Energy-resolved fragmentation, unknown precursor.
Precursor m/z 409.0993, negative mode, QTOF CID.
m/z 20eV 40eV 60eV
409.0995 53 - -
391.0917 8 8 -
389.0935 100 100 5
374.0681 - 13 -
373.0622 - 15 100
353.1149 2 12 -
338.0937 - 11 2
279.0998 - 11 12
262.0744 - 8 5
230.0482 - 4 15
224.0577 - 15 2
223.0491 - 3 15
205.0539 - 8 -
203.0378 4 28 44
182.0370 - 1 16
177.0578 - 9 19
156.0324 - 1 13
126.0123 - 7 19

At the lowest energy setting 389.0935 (C20H14ClN6O-) is the base peak; at the highest, 373.0622 (C19H10ClN6O-) is.
Adduct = [M-H]-
Formula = C20H16ClFN6O
Smiles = CCc1c(C(=O)Nc2cc(-c3nc[nH]n3)ccc2F)cnn1-c1cccc(Cl)c1
Name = 1-(3-chlorophenyl)-5-ethyl-N-[2-fluoro-5-(1H-1,2,4-triazol-3-yl)phenyl]-1H-pyrazole-4-carboxamide
